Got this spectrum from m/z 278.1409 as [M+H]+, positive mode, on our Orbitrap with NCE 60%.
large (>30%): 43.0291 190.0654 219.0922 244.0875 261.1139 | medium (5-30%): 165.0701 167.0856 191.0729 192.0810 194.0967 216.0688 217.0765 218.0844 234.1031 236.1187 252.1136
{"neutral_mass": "277.1327", "formula": "C16H15N5", "fragments": "261.1139 C16H13N4+; 244.0875 C16H10N3+; 219.0922 C15H11N2+", "class": "Indoles", "smiles": "N=C(N)c1ccc(-c2cc3ccc(C(=N)N)cc3[nH]2)cc1", "name": "dapi"}
